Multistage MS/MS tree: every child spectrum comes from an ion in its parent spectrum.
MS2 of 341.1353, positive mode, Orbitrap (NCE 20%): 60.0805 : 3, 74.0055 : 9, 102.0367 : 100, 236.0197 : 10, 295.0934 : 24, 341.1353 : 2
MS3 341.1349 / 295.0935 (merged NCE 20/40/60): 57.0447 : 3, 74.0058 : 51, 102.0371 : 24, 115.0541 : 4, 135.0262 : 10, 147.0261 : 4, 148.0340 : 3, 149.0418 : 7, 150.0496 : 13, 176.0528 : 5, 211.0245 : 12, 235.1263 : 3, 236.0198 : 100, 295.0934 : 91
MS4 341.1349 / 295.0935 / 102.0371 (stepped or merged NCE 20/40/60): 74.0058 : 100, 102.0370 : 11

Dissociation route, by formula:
C16H25N2O2S2+, minus C2H6O gives C14H19N2OS2+, minus C10H11NOS gives C4H8NS+
ADDUCT: [M+H]+
FORMULA: C16H24N2O2S2
SMILES: CCOC(=O)c1c(NC(=S)N(C)CC)sc2c1C(C)CCC2
